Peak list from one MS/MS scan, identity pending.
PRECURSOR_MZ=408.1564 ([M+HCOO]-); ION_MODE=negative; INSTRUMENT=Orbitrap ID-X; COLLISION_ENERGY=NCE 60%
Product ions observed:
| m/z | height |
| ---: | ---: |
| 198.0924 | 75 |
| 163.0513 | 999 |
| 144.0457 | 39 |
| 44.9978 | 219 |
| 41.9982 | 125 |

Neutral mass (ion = [M+HCOO]-): 408.1564 - 44.9982 = 363.1582 Da.
Candidates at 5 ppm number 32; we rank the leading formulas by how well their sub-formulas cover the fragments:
C21H21N3O3 -0.3 ppm, 100%
C19H23F2N3S +0.3 ppm, 100%
C11H19F2N9O3 +0.8 ppm, 100%
C16H22ClN7O +2.1 ppm, 100%
C14H21N9OS -2.1 ppm, 100%
Tie-break: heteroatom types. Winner C21H21N3O3 (-0.3 ppm, RDBE 13); runner-up C19H23F2N3S needs more element kinds.
Fragment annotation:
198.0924 C13H12NO-, loss of C9H10N2O4
163.0513 C8H7N2O2-, loss of C14H15NO3
144.0457 C9H6NO-, loss of C13H16N2O4
41.9982 CNO-, loss of C21H22N2O4; cyanate
Predicted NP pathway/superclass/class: Alkaloids > Anthranilic acid alkaloids > Benzodiazepine alkaloids
Confirmed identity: Austamide, C21H21N3O3, CC1(C)C=CN2C(=O)C3=CCCN3C(=O)C2CC12Nc1ccccc1C2=O
Similar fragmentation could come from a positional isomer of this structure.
